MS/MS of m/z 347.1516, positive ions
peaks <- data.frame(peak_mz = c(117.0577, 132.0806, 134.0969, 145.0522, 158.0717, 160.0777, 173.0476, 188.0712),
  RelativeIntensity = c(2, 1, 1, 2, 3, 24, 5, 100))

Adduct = [M+H]+
Candidate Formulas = C11H27ClN4O4S (+0.5 ppm), C9H23FN6O5S (+2.5 ppm), C20H18N4O2 (+3.9 ppm), C20H26OS2 (+5.2 ppm), C10H22N10S2 (-7.8 ppm); 72 CHNOPSFCl formulas within 10 ppm
Formula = C20H18N4O2
Groups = amide, lactam, benzene ring, pyrazole
Name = 3,3-dimethyl-2-oxo-N-[4-(1H-pyrazol-3-yl)phenyl]-2,3-dihydro-1H-indole-5-carboxamide
Smiles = CC1(C)C(=O)Nc2ccc(C(=O)Nc3ccc(-c4cc[nH]n4)cc3)cc21
Instrument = Bruker timsTOF Pro 2
Collision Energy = 40 eV
Ccs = 204.1
